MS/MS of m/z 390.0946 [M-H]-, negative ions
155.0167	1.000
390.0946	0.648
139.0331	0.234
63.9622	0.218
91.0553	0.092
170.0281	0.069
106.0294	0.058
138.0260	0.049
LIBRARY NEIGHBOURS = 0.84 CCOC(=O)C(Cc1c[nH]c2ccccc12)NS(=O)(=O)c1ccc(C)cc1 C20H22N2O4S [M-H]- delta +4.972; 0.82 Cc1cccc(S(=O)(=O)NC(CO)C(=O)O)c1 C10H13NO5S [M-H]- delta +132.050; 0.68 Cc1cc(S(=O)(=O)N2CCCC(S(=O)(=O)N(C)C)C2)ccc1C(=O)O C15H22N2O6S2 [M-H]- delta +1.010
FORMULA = C18H21N3O3S2
FRAGMENTS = 170.0281 C7H8NO2S-; 155.0167 C7H7O2S-; 139.0331 C6H7N2S-; 91.0553 C7H7-; 63.9622 O2S-
SMILES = Cc1ccc(S(=O)(=O)N2CCCC2C(=O)Nc2nc3c(s2)CCC3)cc1
INSTRUMENT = Orbitrap ID-X
COLLISION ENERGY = merged NCE 20/45/60
